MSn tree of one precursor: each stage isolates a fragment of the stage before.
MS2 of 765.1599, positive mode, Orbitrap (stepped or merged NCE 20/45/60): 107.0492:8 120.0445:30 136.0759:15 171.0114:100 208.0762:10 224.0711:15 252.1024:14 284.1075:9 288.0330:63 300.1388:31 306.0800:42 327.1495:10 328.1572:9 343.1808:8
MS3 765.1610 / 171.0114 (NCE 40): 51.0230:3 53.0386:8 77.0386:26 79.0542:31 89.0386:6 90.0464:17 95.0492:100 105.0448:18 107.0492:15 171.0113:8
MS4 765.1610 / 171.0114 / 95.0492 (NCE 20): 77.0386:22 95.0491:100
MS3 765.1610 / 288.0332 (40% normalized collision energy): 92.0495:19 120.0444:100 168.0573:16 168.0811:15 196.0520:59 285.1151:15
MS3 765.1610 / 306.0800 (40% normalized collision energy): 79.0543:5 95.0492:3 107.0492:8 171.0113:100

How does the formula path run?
C37H37N2O10S3+, minus C30H30N2O7S2 gives C7H7O3S+, minus CO2S gives C6H7O+
C37H37N2O10S3+, minus C22H21NO6S2 gives C15H16NO4S+
Which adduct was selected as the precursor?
[M]+
What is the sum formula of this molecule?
C37H37N2O10S3+
Molecule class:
Phenylmethylamines
What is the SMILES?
CCN(Cc1cccc(S(=O)(=O)O)c1)c1ccc(C(=C2C=CC(=[N+](CC)Cc3cccc(S(=O)(=O)O)c3)C=C2)c2ccc(O)cc2S(=O)(=O)O)cc1
